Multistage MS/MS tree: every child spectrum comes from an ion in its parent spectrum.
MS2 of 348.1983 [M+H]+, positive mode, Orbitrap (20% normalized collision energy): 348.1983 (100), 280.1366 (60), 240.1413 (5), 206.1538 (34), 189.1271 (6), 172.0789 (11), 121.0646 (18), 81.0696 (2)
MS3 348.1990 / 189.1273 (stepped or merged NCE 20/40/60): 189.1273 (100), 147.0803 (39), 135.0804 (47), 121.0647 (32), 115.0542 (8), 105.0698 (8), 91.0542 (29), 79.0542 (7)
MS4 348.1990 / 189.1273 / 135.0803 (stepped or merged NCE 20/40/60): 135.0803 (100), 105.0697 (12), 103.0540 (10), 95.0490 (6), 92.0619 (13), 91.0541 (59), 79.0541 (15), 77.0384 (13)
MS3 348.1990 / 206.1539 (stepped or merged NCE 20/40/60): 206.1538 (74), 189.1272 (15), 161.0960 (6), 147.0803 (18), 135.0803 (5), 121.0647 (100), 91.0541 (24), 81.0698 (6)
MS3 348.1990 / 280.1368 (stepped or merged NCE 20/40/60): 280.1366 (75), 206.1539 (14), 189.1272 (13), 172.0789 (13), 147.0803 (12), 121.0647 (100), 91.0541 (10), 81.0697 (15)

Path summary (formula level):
C20H30NO2S+, minus C7H13NOS gives C13H17O+, minus C4H6 gives C9H11O+
C20H30NO2S+, minus C7H10OS gives C13H20NO+
C20H30NO2S+, minus C5H8 gives C15H22NO2S+
1. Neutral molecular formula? C20H29NO2S
2. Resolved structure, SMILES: C1(c2ccc(OC)cc2)CCCCN(C(=O)CSC2CCCC2)C1
